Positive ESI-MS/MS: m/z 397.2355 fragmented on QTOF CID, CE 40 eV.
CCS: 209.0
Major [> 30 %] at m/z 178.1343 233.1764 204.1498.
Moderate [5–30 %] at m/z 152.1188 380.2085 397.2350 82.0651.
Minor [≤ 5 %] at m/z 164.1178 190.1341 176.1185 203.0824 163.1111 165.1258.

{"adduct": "[M+H]+", "formula": "C21H28N6O2", "name": "2-(2-{4-[6-methyl-2-(propan-2-yl)pyrimidin-4-yl]piperazin-1-yl}acetamido)benzamide", "smiles": "Cc1cc(N2CCN(CC(=O)Nc3ccccc3C(N)=O)CC2)nc(C(C)C)n1"}
